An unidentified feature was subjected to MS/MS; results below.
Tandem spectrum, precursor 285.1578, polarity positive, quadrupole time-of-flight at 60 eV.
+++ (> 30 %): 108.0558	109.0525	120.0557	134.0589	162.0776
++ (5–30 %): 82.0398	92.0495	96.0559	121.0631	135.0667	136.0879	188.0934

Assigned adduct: [M+H]+. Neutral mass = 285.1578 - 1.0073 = 284.1505 Da.
Formula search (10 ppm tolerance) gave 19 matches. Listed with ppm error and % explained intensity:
C10H17FN8O -1.4 ppm, 96%
C13H16N8 +2.6 ppm, 100%
C17H20N2O2 -6.9 ppm, 79%
C12H20N4O4 +7.3 ppm, 100%
C10H20N8S -9.3 ppm, 96%
Result: C13H16N8 (+2.6 ppm, RDBE 10). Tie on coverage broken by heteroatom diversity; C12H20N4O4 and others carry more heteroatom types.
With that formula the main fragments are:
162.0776 C7H8N5+, loss of C6H9N3
134.0589 C6H6N4+, loss of C7H11N4
120.0557 C6H6N3+, loss of C7H11N5
109.0525 C4H5N4+, loss of C9H12N4
108.0558 C5H6N3+, loss of C8H11N5
Interpreted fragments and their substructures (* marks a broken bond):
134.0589 *c1cc(C)nc2ncnn12
Final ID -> c1(C2CCCN(c3cc(C)nc4ncnn34)C2)nnc[nH]1 | C13H16N8
